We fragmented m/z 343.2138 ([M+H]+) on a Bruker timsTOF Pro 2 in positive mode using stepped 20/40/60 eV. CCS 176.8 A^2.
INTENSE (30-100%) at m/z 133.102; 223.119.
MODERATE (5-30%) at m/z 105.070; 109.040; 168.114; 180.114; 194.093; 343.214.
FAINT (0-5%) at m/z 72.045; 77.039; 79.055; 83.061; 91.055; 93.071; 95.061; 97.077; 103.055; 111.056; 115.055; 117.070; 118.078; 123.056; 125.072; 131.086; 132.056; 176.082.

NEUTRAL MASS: 342.2056
FORMULA: C19H26N4O2
FRAGMENTS: 223.119 C10H15N4O2+, 194.093 C9H12N3O2+, 133.102 C10H13+, 109.040 C5H5N2O+, 105.070 C8H9+
RDBE: 9
SMILES: c1c(C)cc(C)c(CNC(=O)N2CCOC(c3ccnn3C)C2)c1C
